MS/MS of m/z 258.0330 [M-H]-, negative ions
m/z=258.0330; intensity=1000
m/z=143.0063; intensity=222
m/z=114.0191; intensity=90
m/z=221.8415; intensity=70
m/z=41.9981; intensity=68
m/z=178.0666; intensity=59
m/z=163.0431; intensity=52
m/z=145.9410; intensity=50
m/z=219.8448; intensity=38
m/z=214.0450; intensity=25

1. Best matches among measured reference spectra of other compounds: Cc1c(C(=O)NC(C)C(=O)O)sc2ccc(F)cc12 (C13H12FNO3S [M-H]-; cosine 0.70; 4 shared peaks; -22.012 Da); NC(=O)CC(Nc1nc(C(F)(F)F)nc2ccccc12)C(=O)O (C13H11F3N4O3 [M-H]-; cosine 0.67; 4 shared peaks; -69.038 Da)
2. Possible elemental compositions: C7H10ClN7S (-1.6 ppm), C9H13ClF3NS (-2.5 ppm), C11H11ClFNO3 (-3.4 ppm), C9H11Cl2N5 (+4.3 ppm); 15 CHNOPSFCl formulas within 5 ppm
3. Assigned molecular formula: C11H11ClFNO3
4. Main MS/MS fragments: 178.0666 C10H9FNO-; 163.0431 C9H6FNO-; 143.0063 C7H5ClF-; 114.0191 C4H4NO3-; 41.9981 CNO-
5. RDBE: 6
6. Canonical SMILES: Cc1cc(C(=O)NC(C)C(=O)O)c(Cl)cc1F
7. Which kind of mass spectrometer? Orbitrap ID-X
8. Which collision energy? stepped or merged NCE 20/30/60
